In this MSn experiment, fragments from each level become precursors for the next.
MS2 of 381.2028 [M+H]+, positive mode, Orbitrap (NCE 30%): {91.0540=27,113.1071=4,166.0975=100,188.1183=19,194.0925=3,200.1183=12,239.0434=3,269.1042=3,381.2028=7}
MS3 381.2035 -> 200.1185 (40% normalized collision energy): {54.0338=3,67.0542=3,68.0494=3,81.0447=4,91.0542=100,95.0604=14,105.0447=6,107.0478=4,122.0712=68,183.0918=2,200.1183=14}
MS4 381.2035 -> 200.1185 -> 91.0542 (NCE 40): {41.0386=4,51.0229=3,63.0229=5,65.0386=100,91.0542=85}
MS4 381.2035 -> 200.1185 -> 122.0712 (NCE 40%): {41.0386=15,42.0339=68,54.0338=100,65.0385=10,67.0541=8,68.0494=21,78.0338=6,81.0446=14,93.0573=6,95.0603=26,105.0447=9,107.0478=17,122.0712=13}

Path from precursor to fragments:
C20H25N6O2+ -(C8H11N3O2)-> C12H14N3+ -(C5H7N3)-> C7H7+
C20H25N6O2+ -(C8H11N3O2)-> C12H14N3+ -(C6H6)-> C6H8N3+
1. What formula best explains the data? C20H24N6O2
2. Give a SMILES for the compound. Cc1cc(NC(=O)Cn2nc3n(c2=O)CCCCC3)n(Cc2ccccc2)n1
